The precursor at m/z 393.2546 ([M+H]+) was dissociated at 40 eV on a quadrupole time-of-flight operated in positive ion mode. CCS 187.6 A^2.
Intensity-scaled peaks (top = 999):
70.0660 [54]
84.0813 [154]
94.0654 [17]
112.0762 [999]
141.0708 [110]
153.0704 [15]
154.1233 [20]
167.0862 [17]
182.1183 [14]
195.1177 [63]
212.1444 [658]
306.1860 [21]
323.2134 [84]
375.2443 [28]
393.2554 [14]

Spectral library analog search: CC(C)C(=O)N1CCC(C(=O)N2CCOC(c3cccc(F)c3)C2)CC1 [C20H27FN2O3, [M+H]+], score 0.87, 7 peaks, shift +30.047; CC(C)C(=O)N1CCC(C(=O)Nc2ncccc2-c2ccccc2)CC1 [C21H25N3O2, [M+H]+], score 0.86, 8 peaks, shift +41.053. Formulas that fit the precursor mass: C12H31F3N8O3 (+0.5 ppm), C25H32N2O2 (+2.4 ppm), C19H37ClN2O4 (+8.0 ppm), C23H31F3N2 (+8.6 ppm); 37 CHNOPSFCl formulas within 10 ppm. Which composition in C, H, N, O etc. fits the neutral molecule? C25H32N2O2. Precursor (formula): C25H33N2O2+. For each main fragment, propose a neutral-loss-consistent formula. 323.2134 C21H27N2O+; 212.1444 C15H18N+; 141.0708 C11H9+; 112.0762 C6H10NO+; 84.0813 C5H10N+. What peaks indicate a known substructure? 84.0813 = tetrahydropyridinium (piperidine type); 70.0660 = pyrrolinium (proline/pyrrolidine immonium). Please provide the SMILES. CCCC(=O)N1CCC(C(=O)N2CCCC2Cc2cccc3ccccc23)CC1.
